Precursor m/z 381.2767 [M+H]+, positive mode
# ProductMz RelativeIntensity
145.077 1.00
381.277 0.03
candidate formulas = C22H32N6 (+1.5 ppm), C17H38FN4O2P (-5.8 ppm), C23H37FO3 (-8.5 ppm); 27 CHNOPSFCl formulas within 10 ppm
formula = C22H32N6
fragments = 145.077 C9H9N2+
smiles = CCN1CCCC(CN(C)Cc2cnc3c(C)cccn23)C1c1cnn(C)c1
instrument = Bruker timsTOF Pro 2
collision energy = 20 eV
ccs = 187.6
